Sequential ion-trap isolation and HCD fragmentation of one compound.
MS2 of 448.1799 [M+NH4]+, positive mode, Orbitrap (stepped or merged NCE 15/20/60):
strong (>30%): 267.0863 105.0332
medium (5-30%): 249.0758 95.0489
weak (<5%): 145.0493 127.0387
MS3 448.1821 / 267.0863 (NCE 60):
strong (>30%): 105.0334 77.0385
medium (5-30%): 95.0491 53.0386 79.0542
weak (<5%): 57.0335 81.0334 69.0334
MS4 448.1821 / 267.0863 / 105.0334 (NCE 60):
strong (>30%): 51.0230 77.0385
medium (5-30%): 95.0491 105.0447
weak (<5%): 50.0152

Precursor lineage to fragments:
C19H30NO11+, minus C6H15NO5 gives C13H15O6+, minus C6H10O5 gives C7H5O+
Question: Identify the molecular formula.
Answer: C19H26O11
Question: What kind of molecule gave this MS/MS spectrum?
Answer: Carbohydrates and carbohydrate conjugates
Question: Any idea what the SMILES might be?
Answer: O=C(OCC1OC(OC2COC(CO)C(O)C2O)C(O)C(O)C1O)c1ccccc1
